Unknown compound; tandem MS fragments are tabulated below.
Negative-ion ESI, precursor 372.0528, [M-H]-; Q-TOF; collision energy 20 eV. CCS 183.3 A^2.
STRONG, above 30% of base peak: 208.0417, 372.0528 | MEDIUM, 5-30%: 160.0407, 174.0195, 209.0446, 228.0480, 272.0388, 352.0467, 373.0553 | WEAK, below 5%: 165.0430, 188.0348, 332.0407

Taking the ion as [M-H]-, the neutral mass is 372.0528 + 1.0073 = 373.0601 Da.
Elemental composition C16H14F3NO4S (+1.4 ppm, RDBE 9), picked from 145 formulas within 10 ppm.
Key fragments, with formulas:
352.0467 C16H12F2NO4S-, loss of hydrogen fluoride (FH)
272.0388 C14H10NO3S-, loss of C2H3F3O
228.0480 C10H8F2NO3-, loss of C6H5FOS
208.0417 C10H7FNO3-, loss of C6H6F2OS
165.0430 C8H7NO3-, loss of C8H6F3OS
160.0407 C9H6NO2-, loss of C7H7F3O2S
Cleaved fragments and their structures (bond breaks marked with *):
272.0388 *c1cc(C(=O)OC)ccc1NC(=O)Cc1ccsc1
165.0430 *Nc1ccc(C(=O)OC)cc1O*
The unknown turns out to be methyl 4-[2-(thiophen-3-yl)acetamido]-3-(2,2,2-trifluoroethoxy)benzoate; its formula is C16H14F3NO4S and its SMILES is COC(=O)c1ccc(NC(=O)Cc2ccsc2)c(OCC(F)(F)F)c1.
